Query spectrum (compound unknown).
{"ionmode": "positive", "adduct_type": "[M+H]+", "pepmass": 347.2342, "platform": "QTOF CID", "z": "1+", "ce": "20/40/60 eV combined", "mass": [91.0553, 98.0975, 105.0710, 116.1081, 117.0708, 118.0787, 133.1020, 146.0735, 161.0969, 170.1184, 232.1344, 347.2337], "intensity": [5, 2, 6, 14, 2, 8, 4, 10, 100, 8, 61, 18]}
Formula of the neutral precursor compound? C20H30N2O3. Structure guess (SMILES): CC1CN(C(=O)CCNC(=O)c2ccc(C(C)(C)C)cc2)CC(C)O1.
